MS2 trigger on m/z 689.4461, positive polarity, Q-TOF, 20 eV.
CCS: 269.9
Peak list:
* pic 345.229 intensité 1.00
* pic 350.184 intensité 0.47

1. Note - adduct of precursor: [2M+H]+
2. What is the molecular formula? C19H28N4O2
3. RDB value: 8
